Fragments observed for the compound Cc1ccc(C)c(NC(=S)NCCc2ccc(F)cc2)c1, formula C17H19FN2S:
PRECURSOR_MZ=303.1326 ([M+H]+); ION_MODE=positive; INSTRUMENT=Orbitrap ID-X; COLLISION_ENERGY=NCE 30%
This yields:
peak_mz      Int.
98.0961      2.9
103.0542     2.1
107.0729     2.2
122.0963     100.0
123.0603     86.1
140.0869     6.9
164.0528     21.2
303.1327     12.7
